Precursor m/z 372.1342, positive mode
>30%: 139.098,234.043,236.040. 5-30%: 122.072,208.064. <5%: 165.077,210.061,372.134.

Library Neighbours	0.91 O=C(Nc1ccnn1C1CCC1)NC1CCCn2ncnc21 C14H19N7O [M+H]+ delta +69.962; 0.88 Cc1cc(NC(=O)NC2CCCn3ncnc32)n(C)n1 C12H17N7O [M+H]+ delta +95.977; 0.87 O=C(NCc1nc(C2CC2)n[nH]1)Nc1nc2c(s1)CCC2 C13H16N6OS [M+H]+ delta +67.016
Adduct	[M+H]+
Formula	C17H18ClN7O
Fragments	234.043 C11H9ClN3O+; 208.064 C10H11ClN3+; 139.098 C6H11N4+
Smiles	Cc1cc(NC(=O)NCCNc2cnccn2)nn1-c1ccccc1Cl
Instrument	Bruker timsTOF Pro 2
Collision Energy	20 eV
Ccs	191.3
